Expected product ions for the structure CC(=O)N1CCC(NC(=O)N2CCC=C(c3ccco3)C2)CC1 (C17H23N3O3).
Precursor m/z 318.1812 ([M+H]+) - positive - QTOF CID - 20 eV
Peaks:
121.0653	0.045
123.0946	0.042
127.0876	0.073
133.0666	0.034
148.0768	0.126
150.0924	1.000
169.0979	0.266
176.0717	0.196
193.0964	0.034
318.1814	0.139
Ion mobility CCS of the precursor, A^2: 175.9
